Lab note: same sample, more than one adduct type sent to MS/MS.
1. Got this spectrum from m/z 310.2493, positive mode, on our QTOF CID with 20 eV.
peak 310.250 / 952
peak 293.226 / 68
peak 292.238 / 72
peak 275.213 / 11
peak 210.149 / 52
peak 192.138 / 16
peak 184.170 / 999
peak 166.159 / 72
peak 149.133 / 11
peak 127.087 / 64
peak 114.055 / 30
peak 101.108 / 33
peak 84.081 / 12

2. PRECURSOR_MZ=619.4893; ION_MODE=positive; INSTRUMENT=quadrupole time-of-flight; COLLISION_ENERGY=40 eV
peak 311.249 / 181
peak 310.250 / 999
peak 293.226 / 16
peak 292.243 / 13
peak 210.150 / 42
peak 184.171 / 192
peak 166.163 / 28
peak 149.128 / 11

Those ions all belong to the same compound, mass 309.2420 from 310.2493 as [M+H]+, 309.2410 from 619.4893 as [2M+H]+.
Q: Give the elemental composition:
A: C17H31N3O2
Q: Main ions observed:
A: from the [2M+H]+ precursor, 310.250 C17H32N3O2+; 210.150 C12H20NO2+; 184.171 C11H22NO+
Q: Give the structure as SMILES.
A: CC1CCC(O)C(C2CCCN2C(=O)NCC2(N)CCC2)C1
